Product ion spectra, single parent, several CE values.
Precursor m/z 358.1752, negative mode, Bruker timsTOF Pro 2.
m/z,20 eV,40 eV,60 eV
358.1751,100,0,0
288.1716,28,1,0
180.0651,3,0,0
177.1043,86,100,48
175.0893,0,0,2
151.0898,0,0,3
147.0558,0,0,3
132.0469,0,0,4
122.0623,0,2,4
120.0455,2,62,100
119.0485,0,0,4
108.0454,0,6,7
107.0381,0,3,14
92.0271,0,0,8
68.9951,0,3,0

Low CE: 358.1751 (C17H23F3N3O2-) most intense. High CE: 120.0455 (C7H6NO-) most intense.
ADDUCT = [M-H]-
FORMULA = C17H24F3N3O2
NAME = 4-(3-hydroxyphenyl)-N-(1,1,1-trifluoro-3-methylpentan-2-yl)piperazine-1-carboxamide
SMILES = c1c(O)cccc1N1CCN(C(=O)NC(C(C)CC)C(F)(F)F)CC1
